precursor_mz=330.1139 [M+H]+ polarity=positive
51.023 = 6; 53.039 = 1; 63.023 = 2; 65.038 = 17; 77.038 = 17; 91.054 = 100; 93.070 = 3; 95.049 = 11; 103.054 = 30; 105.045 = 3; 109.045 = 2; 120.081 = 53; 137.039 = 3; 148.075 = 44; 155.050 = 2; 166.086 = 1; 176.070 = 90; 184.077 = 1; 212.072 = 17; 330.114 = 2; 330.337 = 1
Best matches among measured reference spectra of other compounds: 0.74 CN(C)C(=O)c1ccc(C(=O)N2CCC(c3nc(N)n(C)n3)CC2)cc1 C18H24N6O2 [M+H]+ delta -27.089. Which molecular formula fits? C18H16FNO4. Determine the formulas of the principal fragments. 176.070 C10H10NO2+, 148.075 C9H10NO+, 120.081 C8H10N+, 103.054 C8H7+, 91.054 C7H7+. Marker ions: 109.045 = fluorobenzyl, 91.054 = benzyl/tropylium, 77.038 = phenyl. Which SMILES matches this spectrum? O=C(Cc1ccccc1)NCC(=O)OCC(=O)c1ccc(F)cc1. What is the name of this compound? 2-(4-fluorophenyl)-2-oxoethyl [(phenylacetyl)amino]acetate. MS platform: Orbitrap ID-X, MSn scans merged into one pseudo-MS2. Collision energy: stepped or merged NCE 15/20/40/60.
